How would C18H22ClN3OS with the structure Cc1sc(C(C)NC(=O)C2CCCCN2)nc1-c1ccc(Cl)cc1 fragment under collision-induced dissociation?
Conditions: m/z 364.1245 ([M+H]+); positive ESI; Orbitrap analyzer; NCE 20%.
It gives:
84.081   1.00
129.102   0.03
137.107   0.05
236.030   0.44
253.056   0.31
364.124   0.18
